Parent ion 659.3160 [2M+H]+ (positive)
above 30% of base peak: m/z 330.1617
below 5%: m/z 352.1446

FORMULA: C18H20FN3O2
FRAGMENTS: 330.1617 C18H21FN3O2+
INSTRUMENT: Bruker timsTOF Pro 2
COLLISION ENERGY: 20 eV
CCS: 249.9
